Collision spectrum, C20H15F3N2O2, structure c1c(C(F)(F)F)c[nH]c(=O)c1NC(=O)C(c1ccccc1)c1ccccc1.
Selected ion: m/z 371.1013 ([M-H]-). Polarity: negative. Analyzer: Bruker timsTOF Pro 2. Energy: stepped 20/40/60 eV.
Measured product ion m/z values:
157.022 : 33
165.071 : 2
167.086 : 6
177.029 : 100
183.001 : 2
203.007 : 11
371.101 : 17
